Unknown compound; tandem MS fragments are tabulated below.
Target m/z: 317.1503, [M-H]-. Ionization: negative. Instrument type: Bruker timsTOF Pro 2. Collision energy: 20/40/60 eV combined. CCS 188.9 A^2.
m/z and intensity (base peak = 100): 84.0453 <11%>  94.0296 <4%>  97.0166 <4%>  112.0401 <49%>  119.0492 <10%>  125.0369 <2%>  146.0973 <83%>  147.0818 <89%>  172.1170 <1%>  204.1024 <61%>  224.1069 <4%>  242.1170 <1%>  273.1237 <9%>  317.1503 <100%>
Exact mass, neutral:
318.1580
Ion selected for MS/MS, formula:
C17H21N2O4-
What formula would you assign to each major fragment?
204.1024 C12H14NO2-; 147.0818 C10H11O-; 146.0973 C10H12N-
Which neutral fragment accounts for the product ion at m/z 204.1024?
C5H7NO2
Provide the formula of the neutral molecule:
C17H22N2O4
Determine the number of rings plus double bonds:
8
Substructure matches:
amide, alcohol, benzene ring
Putative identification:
(1s,3s)-3-hydroxy-1-[2-(5,6,7,8-tetrahydronaphthalen-2-yloxy)acetamido]cyclobutane-1-carboxamide
Predicted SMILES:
NC(=O)C1(NC(=O)COc2ccc3c(c2)CCCC3)CC(O)C1
